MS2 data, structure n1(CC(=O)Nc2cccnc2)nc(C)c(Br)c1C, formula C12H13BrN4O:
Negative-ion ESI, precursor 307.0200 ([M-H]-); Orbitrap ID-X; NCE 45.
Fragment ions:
0-5%: 119.024 [C6H3N2O-] | 5-30%: 93.045 [C5H5N2-] / 172.971 [C5H6BrN2-] / 212.966 [C7H6BrN2O-] | 30-100%: 78.918 [Br-]
